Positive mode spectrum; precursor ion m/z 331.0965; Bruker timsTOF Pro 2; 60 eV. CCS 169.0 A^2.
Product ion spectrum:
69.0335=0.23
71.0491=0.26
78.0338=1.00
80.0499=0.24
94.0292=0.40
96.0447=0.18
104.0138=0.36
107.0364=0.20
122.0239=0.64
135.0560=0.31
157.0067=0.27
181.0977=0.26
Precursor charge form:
[M+H]+
Candidate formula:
C13H18N2O6S
Fragment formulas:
157.0067 C5H5N2O2S+; 122.0239 C6H4NO2+; 104.0138 C6H2NO+; 94.0292 C5H4NO+; 78.0338 C5H4N+
Lost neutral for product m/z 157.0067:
C8H14O4
Structure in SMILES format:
CC(COC1CCOC1)NS(=O)(=O)c1ccc(C(=O)O)nc1
